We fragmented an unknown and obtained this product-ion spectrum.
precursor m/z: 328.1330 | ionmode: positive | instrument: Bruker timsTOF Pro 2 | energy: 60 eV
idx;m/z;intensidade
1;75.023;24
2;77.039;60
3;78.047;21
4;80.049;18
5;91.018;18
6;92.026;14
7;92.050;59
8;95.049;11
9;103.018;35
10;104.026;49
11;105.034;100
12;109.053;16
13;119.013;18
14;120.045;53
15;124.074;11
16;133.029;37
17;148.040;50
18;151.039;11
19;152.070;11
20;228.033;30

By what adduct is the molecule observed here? [M+H]+. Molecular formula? C14H21N3O4S. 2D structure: O(C)c1ccc(C(=O)N2CCNC(C)C2)cc1S(=O)(=O)NC.
